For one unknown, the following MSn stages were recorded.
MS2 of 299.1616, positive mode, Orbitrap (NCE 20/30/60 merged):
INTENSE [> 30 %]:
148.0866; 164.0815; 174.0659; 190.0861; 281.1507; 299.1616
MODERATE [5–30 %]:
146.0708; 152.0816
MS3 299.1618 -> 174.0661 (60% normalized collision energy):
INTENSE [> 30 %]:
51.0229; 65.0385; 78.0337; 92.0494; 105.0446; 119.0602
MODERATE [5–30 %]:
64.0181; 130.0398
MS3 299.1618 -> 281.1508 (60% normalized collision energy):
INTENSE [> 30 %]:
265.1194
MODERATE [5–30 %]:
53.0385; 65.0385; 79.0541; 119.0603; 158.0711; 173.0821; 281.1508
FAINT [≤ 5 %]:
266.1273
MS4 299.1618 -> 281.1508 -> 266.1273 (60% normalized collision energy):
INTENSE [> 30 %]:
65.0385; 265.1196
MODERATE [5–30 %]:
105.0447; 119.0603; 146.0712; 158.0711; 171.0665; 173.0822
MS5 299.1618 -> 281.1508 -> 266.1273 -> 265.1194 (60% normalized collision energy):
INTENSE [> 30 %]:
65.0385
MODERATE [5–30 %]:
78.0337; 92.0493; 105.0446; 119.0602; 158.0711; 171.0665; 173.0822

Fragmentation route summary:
C15H19N6O+ -(C6H11N3)-> C9H8N3O+
C15H19N6O+ -(H2O)-> C15H17N6+ -(CH3)-> C14H14N6+ -(H)-> C14H13N6+
By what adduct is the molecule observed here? [M+H]+
Based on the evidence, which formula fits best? C15H18N6O
Give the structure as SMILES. Cc1nn(C)c2ncc(C(=O)Nc3cc(C(C)C)[nH]n3)cc12
